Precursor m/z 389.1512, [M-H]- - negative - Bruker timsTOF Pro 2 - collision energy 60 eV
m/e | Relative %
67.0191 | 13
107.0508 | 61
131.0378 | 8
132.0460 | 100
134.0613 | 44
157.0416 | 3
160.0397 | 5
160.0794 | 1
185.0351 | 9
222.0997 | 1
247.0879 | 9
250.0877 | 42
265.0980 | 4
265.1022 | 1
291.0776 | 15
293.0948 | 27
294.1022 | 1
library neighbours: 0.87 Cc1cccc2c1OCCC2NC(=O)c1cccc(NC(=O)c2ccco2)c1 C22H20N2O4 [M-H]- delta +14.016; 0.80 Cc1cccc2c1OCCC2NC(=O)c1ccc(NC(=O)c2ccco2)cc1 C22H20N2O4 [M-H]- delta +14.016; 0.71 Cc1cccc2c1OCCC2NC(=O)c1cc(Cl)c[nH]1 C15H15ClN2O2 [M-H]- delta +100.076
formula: C23H22N2O4
fragments: 293.0948 C17H13N2O3-; 250.0877 C16H12NO2-; 134.0613 C8H8NO-; 132.0460 C8H6NO-; 107.0508 C7H7O-
groups: amide, benzene ring, furan
smiles: Cc1ccc(C(=O)NC2CCOc3c(C)cccc32)cc1NC(=O)c1ccco1
